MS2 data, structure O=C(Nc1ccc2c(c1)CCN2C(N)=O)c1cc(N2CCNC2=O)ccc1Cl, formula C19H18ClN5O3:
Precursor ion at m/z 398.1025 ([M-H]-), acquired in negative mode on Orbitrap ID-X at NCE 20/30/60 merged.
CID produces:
+++ (above 30% of base peak):
398.1025 159.0560 41.9981
++ (5-30%):
195.0324 131.0619
+ (below 5%):
355.0959 157.0414
